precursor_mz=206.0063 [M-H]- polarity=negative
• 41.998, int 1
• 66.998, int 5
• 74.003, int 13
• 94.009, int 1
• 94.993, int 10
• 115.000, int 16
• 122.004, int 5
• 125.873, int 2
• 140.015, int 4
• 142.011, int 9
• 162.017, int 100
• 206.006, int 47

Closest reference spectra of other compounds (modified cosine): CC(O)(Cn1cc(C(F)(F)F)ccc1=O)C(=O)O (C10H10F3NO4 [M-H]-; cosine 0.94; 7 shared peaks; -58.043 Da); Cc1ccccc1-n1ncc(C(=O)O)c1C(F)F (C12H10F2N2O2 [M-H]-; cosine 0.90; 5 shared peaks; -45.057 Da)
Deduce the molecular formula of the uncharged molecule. C7H4F3NO3
Fragmentation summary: 162.017 C6H3F3NO-; 142.011 C6H2F2NO-; 140.015 C6H3FNO2-; 122.004 C6HFNO-; 74.003 C5N-
Losses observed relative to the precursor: CO2 (carbon dioxide) to 162.017
Report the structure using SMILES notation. O=C(O)c1cc(C(F)(F)F)c[nH]c1=O
MS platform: Orbitrap ID-X
Which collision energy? stepped or merged NCE 20/30/60
